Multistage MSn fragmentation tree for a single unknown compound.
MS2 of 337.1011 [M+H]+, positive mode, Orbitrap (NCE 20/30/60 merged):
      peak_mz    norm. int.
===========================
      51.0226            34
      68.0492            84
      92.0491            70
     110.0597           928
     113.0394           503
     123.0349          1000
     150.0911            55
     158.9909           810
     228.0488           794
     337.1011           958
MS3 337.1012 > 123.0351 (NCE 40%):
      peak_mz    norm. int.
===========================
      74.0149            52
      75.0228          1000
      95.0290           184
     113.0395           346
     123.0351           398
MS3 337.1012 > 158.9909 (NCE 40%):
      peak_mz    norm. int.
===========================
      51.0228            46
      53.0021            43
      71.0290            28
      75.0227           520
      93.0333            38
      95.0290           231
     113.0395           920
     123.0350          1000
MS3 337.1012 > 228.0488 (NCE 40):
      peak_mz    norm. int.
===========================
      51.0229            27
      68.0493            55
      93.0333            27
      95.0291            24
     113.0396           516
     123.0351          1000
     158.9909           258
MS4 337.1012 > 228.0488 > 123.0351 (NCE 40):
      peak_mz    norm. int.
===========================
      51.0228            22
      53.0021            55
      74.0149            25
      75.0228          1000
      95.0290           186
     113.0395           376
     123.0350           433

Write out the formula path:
C16H18FN2O3S+ -(C10H14N2O)-> C6H4FO2S+
C16H18FN2O3S+ -(C6H7NO)-> C10H11FNO2S+ -(C7H2F)-> C3H9NO2S+
FORMULA: C16H17FN2O3S
SMILES: C1CN(S(=O)(=O)c2ccc(F)cc2)CC1Oc1cccc(C)n1
